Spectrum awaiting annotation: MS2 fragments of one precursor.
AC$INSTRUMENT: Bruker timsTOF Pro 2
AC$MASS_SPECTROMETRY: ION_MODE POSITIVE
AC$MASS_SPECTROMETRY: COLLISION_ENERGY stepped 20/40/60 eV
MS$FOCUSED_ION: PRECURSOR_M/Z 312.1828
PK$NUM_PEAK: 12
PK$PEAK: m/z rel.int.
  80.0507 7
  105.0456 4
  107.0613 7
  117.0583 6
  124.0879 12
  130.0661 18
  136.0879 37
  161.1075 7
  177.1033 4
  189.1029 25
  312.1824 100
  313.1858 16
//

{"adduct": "[M+H]+", "formula": "C17H21N5O", "smiles": "c1(C2C(CNc3ncc(C)c(C)n3)CC(=O)N2C)ccncc1", "name": "(4S,5R)-4-{[(4,5-dimethylpyrimidin-2-yl)amino]methyl}-1-methyl-5-(pyridin-4-yl)pyrrolidin-2-one"}
